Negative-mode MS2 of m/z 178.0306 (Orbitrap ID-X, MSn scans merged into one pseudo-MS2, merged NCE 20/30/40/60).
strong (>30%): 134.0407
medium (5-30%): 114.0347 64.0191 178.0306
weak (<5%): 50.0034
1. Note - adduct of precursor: [M-H]-
2. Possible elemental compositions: C9H6FNO2 (-2.1 ppm), C4H7ClFN5 (+2.7 ppm), C12H5NO (+4.3 ppm)
3. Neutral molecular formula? C9H6FNO2
4. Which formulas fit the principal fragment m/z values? 134.0407 C8H5FN-, 114.0347 C8H4N-
5. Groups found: carboxylic acid; benzene ring; indole; aryl fluoride
6. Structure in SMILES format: O=C(O)c1c[nH]c2ccc(F)cc12
